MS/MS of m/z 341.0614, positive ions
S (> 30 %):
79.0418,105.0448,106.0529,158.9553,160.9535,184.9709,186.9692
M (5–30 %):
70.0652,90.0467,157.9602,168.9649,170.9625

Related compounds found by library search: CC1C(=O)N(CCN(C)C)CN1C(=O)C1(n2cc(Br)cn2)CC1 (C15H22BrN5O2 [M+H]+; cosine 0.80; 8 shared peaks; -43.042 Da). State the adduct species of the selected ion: [M+H]+. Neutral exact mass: 340.0535. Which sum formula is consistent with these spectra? C13H17BrN4O2. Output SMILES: CC(=O)NC1CCN(C(=O)C2(n3cc(Br)cn3)CC2)C1. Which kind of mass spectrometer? Bruker timsTOF Pro 2. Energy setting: 60 eV. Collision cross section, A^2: 165.5.
